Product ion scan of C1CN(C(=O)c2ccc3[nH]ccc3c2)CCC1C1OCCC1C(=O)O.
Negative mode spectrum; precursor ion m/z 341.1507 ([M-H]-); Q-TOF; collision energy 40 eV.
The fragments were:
mz 115.0417 intensity 141 C5H7O3-; mz 144.0440 intensity 31; mz 159.0540 intensity 35
mz 159.0572 intensity 32 C9H7N2O-; mz 159.0651 intensity 31; mz 171.0562 intensity 306 C10H7N2O-
mz 225.1023 intensity 90 C14H13N2O-; mz 265.1343 intensity 525 C17H17N2O-; mz 267.1514 intensity 999 C17H19N2O-
mz 297.1617 intensity 209 C18H21N2O2-; mz 341.1524 intensity 29 C19H21N2O4-
